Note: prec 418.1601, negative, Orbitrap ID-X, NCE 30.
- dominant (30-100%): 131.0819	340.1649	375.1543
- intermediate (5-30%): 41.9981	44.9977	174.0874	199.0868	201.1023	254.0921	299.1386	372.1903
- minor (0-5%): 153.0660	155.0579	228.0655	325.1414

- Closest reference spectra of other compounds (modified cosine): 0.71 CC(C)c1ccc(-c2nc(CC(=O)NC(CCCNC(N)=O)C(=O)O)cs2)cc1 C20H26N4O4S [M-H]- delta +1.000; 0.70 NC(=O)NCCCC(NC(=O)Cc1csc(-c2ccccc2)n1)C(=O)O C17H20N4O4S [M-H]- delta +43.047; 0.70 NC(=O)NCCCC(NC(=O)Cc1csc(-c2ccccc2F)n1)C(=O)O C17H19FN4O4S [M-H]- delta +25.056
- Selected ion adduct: [M-H]-
- Candidate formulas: C15H26ClN7O5 (-2.4 ppm), C14H23F2N9O2S (+2.5 ppm), C13H25ClF3N7O3 (+3.4 ppm), C20H25N3O7 (-4.5 ppm); 67 CHNOPSFCl formulas within 5 ppm
- Give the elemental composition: C20H25N3O7
